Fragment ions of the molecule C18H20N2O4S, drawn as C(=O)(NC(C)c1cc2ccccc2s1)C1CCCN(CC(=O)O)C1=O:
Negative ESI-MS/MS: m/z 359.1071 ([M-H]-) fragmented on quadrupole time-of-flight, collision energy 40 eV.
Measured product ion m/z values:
over 30%: 156.0670 [C7H10NO3-] 112.0769 [C6H10NO-] 133.0122 [C8H5S-] 110.0610 [C6H8NO-]
5 to 30%: 182.0464 [C8H8NO4-] 176.0539 [C10H10NS-] 108.0453 [C6H6NO-]
up to 5%: 301.0988
